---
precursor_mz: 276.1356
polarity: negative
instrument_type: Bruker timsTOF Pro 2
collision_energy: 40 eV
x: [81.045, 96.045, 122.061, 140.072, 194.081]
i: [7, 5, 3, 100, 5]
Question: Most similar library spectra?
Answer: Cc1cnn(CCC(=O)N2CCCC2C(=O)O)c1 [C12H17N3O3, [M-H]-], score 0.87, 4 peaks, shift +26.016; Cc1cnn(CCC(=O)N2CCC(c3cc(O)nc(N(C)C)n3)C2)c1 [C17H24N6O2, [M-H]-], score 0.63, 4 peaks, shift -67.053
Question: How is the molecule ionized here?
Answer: [M-H]-
Question: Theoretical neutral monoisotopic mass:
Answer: 277.1426
Question: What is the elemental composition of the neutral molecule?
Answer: C14H19N3O3
Question: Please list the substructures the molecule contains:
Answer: carboxylic acid; amide; pyrrolidine; pyrazole
Question: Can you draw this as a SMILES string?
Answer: n1cc(C)cn1CCC(=O)N1C2CCC1C(C(=O)O)C2
